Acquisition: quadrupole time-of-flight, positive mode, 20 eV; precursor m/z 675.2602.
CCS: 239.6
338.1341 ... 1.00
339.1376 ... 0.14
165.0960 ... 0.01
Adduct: [2M+H]+
Formula: C16H20FN3O2S
